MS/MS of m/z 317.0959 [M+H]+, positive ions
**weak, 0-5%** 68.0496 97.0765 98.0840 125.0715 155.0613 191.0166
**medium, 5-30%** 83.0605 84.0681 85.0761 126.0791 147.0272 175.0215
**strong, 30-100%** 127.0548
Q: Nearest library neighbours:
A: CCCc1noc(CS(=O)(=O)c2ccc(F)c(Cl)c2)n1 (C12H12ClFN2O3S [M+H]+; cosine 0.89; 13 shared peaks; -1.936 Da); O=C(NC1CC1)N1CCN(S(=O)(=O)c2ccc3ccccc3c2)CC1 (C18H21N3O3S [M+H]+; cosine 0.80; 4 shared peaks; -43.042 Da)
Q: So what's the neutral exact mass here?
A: 316.0882
Q: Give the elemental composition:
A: C16H16N2O3S
Q: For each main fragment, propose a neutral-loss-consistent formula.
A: 175.0215 C10H7OS+, 147.0272 C9H7S+, 127.0548 C10H7+, 126.0791 C6H10N2O+, 125.0715 C6H9N2O+, 85.0761 C4H9N2+, 84.0681 C4H8N2+, 83.0605 C4H7N2+
Q: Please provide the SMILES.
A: CCCc1noc(CS(=O)(=O)c2ccc3ccccc3c2)n1
Q: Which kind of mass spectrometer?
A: Bruker timsTOF Pro 2
Q: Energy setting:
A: 40 eV
Q: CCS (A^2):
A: 174.1
